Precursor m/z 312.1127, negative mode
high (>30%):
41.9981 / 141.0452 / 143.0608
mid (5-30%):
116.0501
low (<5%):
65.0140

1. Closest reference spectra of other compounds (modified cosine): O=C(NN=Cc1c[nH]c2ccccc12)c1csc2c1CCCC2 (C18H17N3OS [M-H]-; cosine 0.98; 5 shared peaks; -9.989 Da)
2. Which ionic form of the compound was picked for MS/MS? [M-H]-
3. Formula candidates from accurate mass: C11H23NO7S (+1.4 ppm), C12H22ClF2N3S (+2.8 ppm), C12H19N5O3S (-2.8 ppm), C20H15N3O (-4.9 ppm); 19 CHNOPSFCl formulas within 5 ppm
4. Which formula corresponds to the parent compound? C20H15N3O
5. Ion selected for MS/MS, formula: C20H14N3O-
6. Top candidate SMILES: O=C(NN=Cc1c[nH]c2ccccc12)c1cccc2ccccc12
7. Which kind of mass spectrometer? Orbitrap ID-X
8. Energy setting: NCE 60
